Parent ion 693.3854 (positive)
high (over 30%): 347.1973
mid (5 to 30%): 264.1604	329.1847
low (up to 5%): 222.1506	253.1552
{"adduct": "[2M+H]+", "neutral_mass": "346.1893", "formula": "C19H26N2O4", "rdbe": "8", "groups": "amide, lactam, benzene ring, morpholine", "smiles": "C(C(=O)N1CC(COc2ccccc2)OC(C)(C)C1)C1CCC(=O)N1", "instrument": "Bruker timsTOF Pro 2", "collision_energy": "40 eV", "ccs": "267.1"}
